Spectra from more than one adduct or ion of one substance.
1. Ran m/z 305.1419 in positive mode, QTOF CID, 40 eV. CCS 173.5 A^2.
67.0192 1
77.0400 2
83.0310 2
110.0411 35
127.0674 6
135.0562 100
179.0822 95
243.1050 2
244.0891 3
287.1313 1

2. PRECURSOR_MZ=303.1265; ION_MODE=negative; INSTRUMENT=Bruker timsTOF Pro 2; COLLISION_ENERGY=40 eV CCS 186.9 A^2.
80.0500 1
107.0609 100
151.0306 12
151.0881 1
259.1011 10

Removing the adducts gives 304.1346 from 305.1419 as [M+H]+, 304.1338 from 303.1265 as [M-H]-.
Question: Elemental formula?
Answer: C15H17FN4O2
Question: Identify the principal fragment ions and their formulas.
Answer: from the [M-H]- precursor, 259.1011 C13H12FN4O-, 107.0609 C6H7N2-
Question: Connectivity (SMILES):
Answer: CC1Cc2c(C(=O)NCc3ccc(F)cn3)n[nH]c2C(C)O1
